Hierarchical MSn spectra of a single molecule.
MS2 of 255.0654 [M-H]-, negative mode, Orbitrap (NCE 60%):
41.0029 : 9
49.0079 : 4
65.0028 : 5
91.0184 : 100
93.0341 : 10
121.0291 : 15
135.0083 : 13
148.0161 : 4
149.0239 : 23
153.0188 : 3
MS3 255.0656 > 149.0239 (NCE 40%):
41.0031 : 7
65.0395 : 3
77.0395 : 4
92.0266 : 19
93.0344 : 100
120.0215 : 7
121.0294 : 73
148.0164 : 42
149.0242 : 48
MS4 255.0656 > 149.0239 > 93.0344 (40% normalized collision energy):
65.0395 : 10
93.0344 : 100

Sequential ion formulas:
C15H11O4- -(C7H6O)-> C8H5O3- -(C2O2)-> C6H5O-
1. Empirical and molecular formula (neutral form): C15H12O4
2. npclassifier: Shikimates and Phenylpropanoids > Isoflavonoids
3. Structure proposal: O=C1c2ccc(O)cc2OCC1c1ccc(O)cc1
4. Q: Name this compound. dihydrodaidzein
5. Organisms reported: Pericopsis mooniana, Glycyrrhiza uralensis
